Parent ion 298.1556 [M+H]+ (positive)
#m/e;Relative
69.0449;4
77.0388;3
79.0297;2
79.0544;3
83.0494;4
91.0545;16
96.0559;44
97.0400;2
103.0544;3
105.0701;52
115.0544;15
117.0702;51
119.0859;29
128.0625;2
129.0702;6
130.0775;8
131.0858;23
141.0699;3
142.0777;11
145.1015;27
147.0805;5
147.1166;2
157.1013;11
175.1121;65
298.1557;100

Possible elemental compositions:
C17H19N3O2 (+2.0 ppm), C9H24ClN7S (-6.5 ppm), C13H25ClFNO3 (-8.0 ppm), C14H23N3O2S (-9.3 ppm); 22 CHNOPSFCl formulas within 10 ppm
Which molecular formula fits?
C17H19N3O2
Annotated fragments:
175.1121 C12H15O+; 145.1015 C11H13+; 131.0858 C10H11+; 119.0859 C9H11+; 117.0702 C9H9+; 105.0701 C8H9+; 96.0559 C4H6N3+; 91.0545 C7H7+
Detected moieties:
amide; benzene ring
Tentative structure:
Cc1ccc(C2(C(=O)Nc3cnccn3)CCOCC2)cc1
Instrument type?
Bruker timsTOF Pro 2
CE:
stepped 20/40/60 eV
Collision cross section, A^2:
178.4
